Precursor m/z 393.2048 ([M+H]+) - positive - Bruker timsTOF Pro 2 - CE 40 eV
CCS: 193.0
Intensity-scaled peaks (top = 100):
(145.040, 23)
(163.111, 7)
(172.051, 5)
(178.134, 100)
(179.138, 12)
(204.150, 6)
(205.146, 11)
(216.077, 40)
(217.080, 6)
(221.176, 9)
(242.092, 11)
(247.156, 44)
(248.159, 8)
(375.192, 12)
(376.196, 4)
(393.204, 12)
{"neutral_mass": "392.1961", "neutral_losses": "H2O (water) to 375.192", "formula": "C21H24N6O2", "rdbe": "13", "smiles": "Cc1cc(C(C)C)nc(N2CCN(C(=O)c3nc4ccccc4c(=O)[nH]3)CC2)n1"}
